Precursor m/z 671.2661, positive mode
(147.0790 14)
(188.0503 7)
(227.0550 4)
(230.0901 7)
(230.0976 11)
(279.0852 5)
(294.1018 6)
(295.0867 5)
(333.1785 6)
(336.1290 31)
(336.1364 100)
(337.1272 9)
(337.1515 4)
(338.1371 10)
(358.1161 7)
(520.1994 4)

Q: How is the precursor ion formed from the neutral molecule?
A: [2M+H]+
Q: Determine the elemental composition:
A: C16H21N3O3S
Q: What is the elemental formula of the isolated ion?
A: C32H43N6O6S2+
Q: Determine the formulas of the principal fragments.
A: 147.0790 C10H11O+
Q: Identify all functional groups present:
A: sulfonamide; benzene ring; pyrazole
Q: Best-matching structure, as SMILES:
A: CC1CN(S(=O)(=O)c2cnn(C(C)C)c2)Cc2ccccc2O1
Q: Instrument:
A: Bruker timsTOF Pro 2
Q: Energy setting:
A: 40 eV
